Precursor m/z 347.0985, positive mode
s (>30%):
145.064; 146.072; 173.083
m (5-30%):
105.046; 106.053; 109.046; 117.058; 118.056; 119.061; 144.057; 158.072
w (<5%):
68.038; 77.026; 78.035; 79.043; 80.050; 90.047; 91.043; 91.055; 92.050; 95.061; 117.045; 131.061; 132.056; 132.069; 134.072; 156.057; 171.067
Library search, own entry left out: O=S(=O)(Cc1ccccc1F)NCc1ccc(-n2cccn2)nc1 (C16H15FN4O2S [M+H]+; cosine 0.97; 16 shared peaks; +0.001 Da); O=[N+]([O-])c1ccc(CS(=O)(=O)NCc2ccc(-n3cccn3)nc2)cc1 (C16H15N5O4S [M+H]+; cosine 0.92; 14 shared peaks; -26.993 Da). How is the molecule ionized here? [M+H]+. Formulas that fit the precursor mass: C10H23ClN4O3S2 (+3.5 ppm), C16H15FN4O2S (+3.6 ppm), C19H14N4OS (+6.9 ppm); 99 CHNOPSFCl formulas within 10 ppm. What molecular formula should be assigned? C16H15FN4O2S. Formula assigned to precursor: C16H16FN4O2S+. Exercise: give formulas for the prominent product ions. 158.072 C9H8N3+, 109.046 C7H6F+, 106.053 C6H6N2+. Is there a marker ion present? 109.046 = fluorobenzyl, 91.055 = benzyl/tropylium. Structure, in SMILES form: O=S(=O)(Cc1cccc(F)c1)NCc1ccc(-n2cccn2)nc1. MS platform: Bruker timsTOF Pro 2. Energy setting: 60 eV. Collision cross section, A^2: 172.7.
